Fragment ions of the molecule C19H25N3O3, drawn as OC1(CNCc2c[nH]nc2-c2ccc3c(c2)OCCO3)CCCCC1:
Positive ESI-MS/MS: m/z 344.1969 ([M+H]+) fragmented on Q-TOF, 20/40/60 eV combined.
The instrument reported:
High (>30%): 215.083 [C12H11N2O2+] | Mid (5-30%): 159.057 [C9H7N2O+] 188.072 | Low (<5%): 131.062 [C8H7N2+] 132.047 187.052 198.056 [C12H8NO2+]
Ion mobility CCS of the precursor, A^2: 181.7
